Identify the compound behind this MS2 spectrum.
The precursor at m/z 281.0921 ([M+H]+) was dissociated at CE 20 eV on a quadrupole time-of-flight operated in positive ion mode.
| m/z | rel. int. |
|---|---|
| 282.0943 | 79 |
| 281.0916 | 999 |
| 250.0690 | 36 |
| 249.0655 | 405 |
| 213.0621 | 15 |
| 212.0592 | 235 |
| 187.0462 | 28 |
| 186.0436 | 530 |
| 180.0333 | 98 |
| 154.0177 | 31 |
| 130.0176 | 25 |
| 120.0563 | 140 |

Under [M+H]+, neutral M equals 281.0921 - 1.0073 = 280.0848 Da.
Accurate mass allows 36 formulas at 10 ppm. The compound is C11H13ClN6O (+3.2 ppm, 8 rings plus double bonds).
Fragment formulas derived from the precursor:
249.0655 C10H10ClN6+, loss of methanol (CH4O)
212.0592 C9H11ClN3O+, loss of C2H3N3
186.0436 C7H9ClN3O+, loss of C4H5N3
180.0333 C8H7ClN3+, loss of C3H7N3O
154.0177 C6H5ClN3+, loss of C5H9N3O
120.0563 C6H6N3+, loss of C5H8ClN3O
Matched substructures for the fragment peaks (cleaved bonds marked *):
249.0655 *C1CC(c2ncn[nH]2)N(c2ncc(Cl)cn2)C1
212.0592 *C1CC(OC)CN1c1ncc(Cl)cn1
186.0436 *C(CN(*)c1ncc(Cl)cn1)OC
180.0333 *C1CC(*)N(c2ncc(Cl)cn2)C1
Result: 5-chloro-2-[(2S,4R)-4-methoxy-2-(1H-1,2,4-triazol-5-yl)pyrrolidin-1-yl]pyrimidine | C11H13ClN6O | c1nc(N2CC(OC)CC2c2ncn[nH]2)ncc1Cl
